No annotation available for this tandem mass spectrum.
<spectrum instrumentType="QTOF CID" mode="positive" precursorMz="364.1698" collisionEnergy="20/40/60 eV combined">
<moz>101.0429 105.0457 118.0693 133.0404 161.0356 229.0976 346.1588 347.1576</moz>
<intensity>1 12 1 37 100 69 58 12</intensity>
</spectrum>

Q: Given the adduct [M+H]+, what is the neutral mass? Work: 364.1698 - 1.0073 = 363.1625 Da.
With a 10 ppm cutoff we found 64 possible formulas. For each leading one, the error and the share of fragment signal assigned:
C16H30NO4PS -2.2 ppm, 96%
C18H25N3O3S +2.4 ppm, 96%
C17H30ClNO3S -2.7 ppm, 96%
C15H29ClF3NOS +4.1 ppm, 96%
Tie-break: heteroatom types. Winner C18H25N3O3S (+2.4 ppm, RDBE 8); runner-up C16H30NO4PS needs more element kinds.
How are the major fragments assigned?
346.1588 C18H24N3O2S+, loss of water (H2O)
229.0976 C13H13N2O2+, loss of C5H13NOS
161.0356 C8H5N2O2+, loss of C10H21NOS
133.0404 C7H5N2O+, loss of C11H21NO2S
105.0457 C6H5N2+, loss of C12H21NO3S
Structural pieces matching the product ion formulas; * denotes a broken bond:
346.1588 *CC(SC)C(C)NC(=O)c1ccc2c(c1)[nH]c(=O)n2C1CCCC1
229.0976 *C(=O)c1ccc2c(c1)[nH]c(=O)n2C1CCCC1
161.0356 *C(=O)c1ccc2c(c1)[nH]c(=O)n2*
133.0404 *c1ccc2c(c1)[nH]c(=O)n2*
Answer: 1-cyclopentyl-N-[4-hydroxy-3-(methylsulfanyl)butan-2-yl]-2-oxo-2,3-dihydro-1H-1,3-benzodiazole-5-carboxamide; C18H25N3O3S; CSC(CO)C(C)NC(=O)c1ccc2c(c1)[nH]c(=O)n2C1CCCC1
Isomers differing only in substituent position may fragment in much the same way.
